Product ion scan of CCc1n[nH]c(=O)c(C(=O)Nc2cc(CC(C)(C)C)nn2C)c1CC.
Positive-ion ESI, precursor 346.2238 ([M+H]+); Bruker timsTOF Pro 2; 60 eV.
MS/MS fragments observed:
S, 30-100%: 98.072 111.080 168.151 | M, 5-30%: 95.061 96.056 110.072 112.087 179.083
CCS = 191.8
